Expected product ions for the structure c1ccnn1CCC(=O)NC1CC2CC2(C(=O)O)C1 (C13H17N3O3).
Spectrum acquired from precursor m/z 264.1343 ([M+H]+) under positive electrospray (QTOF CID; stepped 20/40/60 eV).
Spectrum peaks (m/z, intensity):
No.	m/z	intensità	assegnazione
1	69.046	7	C3H5N2+
2	72.045	7	C3H6NO+
3	77.040	14	C6H5+
4	79.055	26	C6H7+
5	81.071	4	C6H9+
6	96.081	3	C6H10N+
7	97.066	5	C6H9O+
8	107.050	5	C7H7O+
9	122.072	3	C6H8N3+
10	123.056	42	C6H7N2O+
11	124.076	5	C7H10NO+
12	125.060	26	C7H9O2+
13	178.087	100	C10H12NO2+
14	196.098	5	C10H14NO3+
15	246.124	5	C13H16N3O2+
16	264.135	22	C13H18N3O3+
Collision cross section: 159.7
